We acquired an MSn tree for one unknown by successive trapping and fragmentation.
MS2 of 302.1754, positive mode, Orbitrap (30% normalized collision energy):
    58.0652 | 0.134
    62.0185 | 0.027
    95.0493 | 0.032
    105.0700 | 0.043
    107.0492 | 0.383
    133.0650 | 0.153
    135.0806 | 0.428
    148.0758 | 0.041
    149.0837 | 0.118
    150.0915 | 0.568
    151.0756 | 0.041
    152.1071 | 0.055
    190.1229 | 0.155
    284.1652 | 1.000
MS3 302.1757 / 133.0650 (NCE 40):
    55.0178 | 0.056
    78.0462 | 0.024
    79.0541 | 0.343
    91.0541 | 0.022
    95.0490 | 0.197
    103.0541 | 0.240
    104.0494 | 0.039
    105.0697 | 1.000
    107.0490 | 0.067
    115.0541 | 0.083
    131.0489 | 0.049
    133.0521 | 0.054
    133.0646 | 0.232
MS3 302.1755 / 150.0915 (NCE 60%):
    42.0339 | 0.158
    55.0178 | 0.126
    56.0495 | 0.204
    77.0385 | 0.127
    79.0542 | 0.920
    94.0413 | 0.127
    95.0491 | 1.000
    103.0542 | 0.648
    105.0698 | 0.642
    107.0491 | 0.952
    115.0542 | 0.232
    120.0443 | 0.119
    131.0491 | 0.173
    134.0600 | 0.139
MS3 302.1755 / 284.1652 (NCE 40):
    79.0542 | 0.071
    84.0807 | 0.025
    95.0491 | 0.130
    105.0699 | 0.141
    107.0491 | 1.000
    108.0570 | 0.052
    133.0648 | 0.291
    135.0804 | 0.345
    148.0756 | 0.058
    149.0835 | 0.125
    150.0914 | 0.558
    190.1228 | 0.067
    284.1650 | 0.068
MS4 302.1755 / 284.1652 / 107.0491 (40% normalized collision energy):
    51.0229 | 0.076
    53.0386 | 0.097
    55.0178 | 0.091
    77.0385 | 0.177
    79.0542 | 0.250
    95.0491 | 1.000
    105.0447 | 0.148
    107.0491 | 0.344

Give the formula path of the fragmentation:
C18H24NO3+, minus C9H15NO2 gives C9H9O+
C18H24NO3+, minus C9H12O2 gives C9H12NO+
C18H24NO3+, minus H2O gives C18H22NO2+, minus C11H15NO gives C7H7O+
ADDUCT: [M+H]+
FORMULA: C18H23NO3
CLASS: Benzene and substituted derivatives / Phenylpropanes
SMILES: CC(COc1ccccc1)NC(C)C(O)c1ccc(O)cc1
NAME: isoxsuprine
